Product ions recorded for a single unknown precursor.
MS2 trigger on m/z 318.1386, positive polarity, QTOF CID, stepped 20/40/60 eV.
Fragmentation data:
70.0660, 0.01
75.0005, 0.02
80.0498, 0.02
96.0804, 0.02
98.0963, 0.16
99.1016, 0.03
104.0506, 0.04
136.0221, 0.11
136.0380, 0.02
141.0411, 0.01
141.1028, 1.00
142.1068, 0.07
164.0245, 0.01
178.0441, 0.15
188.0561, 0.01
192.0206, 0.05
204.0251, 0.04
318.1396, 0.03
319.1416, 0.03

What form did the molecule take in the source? [M+H]+
Which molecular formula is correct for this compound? C15H19N5OS
Can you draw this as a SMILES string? CN1CCC(NC(=O)Nc2nc(-c3ccccc3)ns2)CC1
